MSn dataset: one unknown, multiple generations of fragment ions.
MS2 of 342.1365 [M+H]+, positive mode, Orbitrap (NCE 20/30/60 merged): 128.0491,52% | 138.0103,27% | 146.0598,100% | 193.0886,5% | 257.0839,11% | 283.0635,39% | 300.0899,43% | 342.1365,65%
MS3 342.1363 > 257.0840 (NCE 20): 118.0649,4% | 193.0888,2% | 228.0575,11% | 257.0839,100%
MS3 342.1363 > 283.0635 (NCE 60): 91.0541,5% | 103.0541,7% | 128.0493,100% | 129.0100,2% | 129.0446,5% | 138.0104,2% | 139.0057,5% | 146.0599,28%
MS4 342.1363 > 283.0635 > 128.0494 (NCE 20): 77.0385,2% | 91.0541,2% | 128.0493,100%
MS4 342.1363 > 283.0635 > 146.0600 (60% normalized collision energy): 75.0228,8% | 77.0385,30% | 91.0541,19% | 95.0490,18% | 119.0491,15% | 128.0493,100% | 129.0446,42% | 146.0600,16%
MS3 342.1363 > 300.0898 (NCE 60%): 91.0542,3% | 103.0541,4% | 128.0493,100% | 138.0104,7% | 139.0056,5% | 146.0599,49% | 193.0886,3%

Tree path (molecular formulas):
C19H21ClN3O+ -(C4H7NO)-> C15H14ClN2+
C19H21ClN3O+ -(C3H9N)-> C16H12ClN2O+ -(C7H6ClNO)-> C9H6N+
C19H21ClN3O+ -(C3H9N)-> C16H12ClN2O+ -(C7H4ClN)-> C9H8NO+
C19H21ClN3O+ -(C3H6)-> C16H15ClN3O+
- Elemental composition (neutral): C19H20ClN3O
- Predicted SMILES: CC(C)NC(=O)N1CC(c2ccccc2)C(c2ccc(Cl)cc2)=N1
- Identify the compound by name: 3-(4-chlorophenyl)-N-isopropyl-4-phenyl-4,5-dihydro-1H-pyrazole-1-carboxamide
